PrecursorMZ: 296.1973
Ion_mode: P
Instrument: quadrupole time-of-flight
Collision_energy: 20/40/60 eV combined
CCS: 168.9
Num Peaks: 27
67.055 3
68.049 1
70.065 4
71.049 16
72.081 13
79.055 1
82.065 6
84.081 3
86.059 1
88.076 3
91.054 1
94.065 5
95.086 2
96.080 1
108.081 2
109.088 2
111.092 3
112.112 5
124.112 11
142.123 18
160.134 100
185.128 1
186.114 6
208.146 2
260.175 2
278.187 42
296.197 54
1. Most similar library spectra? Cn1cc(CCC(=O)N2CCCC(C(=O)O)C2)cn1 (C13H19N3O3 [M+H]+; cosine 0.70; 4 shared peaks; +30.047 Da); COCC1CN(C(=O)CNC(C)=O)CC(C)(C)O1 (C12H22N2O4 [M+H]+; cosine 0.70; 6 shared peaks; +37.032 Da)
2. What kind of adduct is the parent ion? [M+H]+
3. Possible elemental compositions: C15H25N3O3 (+1.5 ppm), C14H30ClNO3 (-4.7 ppm), C13H24F3N3O (+9.7 ppm); 14 CHNOPSFCl formulas within 10 ppm
4. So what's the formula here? C15H25N3O3
5. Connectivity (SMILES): CC1(C)CN(C(=O)NCC2(CC#N)CC2)CC(CCO)O1
